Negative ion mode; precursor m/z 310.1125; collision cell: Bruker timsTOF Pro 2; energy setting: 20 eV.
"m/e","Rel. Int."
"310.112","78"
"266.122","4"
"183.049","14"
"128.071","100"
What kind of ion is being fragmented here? [M-H]-
Write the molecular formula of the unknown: C15H21NO4S
Which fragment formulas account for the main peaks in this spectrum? 266.122 C14H20NO2S-, 183.049 C9H11O2S-, 128.071 C6H10NO2-
Output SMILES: Cc1ccc(CS(=O)(=O)N2CCCCC2C(=O)O)cc1C
